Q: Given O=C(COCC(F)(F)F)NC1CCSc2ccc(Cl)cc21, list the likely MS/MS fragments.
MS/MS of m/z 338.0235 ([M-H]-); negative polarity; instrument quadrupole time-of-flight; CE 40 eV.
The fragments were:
Dominant [over 30%]: 169.9839. Intermediate [5 to 30%]: 68.9964 79.0007 99.0065 116.0159 142.9732 167.9685 196.0001 198.0146 209.9789 309.9931.
